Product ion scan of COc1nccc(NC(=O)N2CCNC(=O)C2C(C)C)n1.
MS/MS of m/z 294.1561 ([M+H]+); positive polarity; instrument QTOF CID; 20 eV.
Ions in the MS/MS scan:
tall [30-100%]: 152.0461 [C6H6N3O2+], 294.1567 [C13H20N5O3+] | medium [5-30%]: 115.1235 [C6H15N2+], 126.0668 [C5H8N3O+], 141.1028 [C7H13N2O+], 143.1182 [C7H15N2O+] | short [0-5%]: 87.0561 [C3H7N2O+], 127.0507 [C5H7N2O2+], 169.0978 [C8H13N2O2+]
